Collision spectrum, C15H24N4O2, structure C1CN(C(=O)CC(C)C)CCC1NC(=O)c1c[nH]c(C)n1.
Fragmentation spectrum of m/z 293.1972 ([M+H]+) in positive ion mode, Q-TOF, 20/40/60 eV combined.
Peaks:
picco 81.0455: 5 C4H5N2+
picco 84.0815: 29 C5H10N+
picco 101.1080: 2 C5H13N2+
picco 109.0405: 77 C5H5N2O+
picco 126.0672: 22 C5H8N3O+
picco 168.1396: 8 C10H18NO+
picco 185.1661: 15 C10H21N2O+
picco 191.1300: 2 C10H15N4+
picco 192.1142: 9 C10H14N3O+
picco 209.1408: 87 C10H17N4O+
picco 293.1976: 100 C15H25N4O2+
